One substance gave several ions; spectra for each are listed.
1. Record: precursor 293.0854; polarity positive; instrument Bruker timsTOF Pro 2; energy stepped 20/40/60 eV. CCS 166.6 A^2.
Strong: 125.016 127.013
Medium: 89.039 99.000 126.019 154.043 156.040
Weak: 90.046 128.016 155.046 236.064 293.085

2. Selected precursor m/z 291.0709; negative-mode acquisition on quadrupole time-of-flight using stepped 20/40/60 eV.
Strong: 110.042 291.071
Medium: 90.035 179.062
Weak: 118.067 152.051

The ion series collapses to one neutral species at 292.0781 from 293.0854 as [M+H]+; 292.0782 from 291.0709 as [M-H]-.
{"formula": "C15H14ClFN2O", "fragments": "from the [M-H]- precursor, 118.067 C8H8N-; 110.042 C6H5FN-; 90.035 C6H4N-", "smiles": "c1cc(NC(=O)CNCc2ccccc2Cl)ccc1F", "name": "2-{[(2-chlorophenyl)methyl]amino}-N-(4-fluorophenyl)acetamide"}
